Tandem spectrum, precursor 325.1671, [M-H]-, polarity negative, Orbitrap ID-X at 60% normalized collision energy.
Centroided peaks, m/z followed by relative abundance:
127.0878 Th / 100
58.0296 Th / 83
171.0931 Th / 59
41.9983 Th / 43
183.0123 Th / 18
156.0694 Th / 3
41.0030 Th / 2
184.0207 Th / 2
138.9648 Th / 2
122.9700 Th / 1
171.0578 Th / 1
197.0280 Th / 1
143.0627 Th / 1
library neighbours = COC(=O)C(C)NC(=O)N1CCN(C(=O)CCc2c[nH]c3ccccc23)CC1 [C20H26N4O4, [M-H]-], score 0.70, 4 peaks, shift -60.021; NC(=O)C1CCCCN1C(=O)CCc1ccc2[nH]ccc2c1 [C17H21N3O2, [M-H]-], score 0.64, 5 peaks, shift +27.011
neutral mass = 326.1743
candidate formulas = C18H22N4O2 (+0.3 ppm), C14H27FO7 (+0.9 ppm), C11H22N10S (-1.8 ppm), C13H25F3N4S (-2.5 ppm); 16 CHNOPSFCl formulas within 5 ppm
formula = C18H22N4O2
fragments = 171.0931 C11H11N2-; 127.0878 C6H11N2O-; 58.0296 C2H4NO-
smiles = CCc1cc(NC(=O)N2CCCC(C(N)=O)C2)c2ccccc2n1
